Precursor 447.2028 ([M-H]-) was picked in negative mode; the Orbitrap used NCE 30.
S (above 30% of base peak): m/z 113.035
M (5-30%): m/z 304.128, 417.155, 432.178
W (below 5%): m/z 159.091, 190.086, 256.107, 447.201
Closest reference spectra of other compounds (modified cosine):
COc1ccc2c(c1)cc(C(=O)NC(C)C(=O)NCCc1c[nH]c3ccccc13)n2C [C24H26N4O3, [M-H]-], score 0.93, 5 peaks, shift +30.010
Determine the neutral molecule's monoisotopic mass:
448.2111
Predicted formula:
C25H28N4O4
Connectivity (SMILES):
COc1ccc(OC)c2c1cc(C(=O)NC(C)C(=O)NCCc1c[nH]c3ccccc13)n2C
Name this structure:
N-((2S)-1-((2-(1H-indol-3-yl)ethyl)amino)-1-oxopropan-2-yl)-4,7-dimethoxy-1-methyl-1H-indole-2-carboxamide
